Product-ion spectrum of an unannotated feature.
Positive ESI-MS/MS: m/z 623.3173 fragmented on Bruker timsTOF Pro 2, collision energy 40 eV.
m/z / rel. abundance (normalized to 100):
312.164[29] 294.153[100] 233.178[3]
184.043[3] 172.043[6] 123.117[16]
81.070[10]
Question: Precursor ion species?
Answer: [2M+H]+
Question: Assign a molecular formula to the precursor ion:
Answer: C32H51N2O6S2+
Question: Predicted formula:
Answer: C16H25NO3S
Question: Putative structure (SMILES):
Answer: CS(=O)(=O)c1ccc(NCCCC2CCCCC2O)cc1
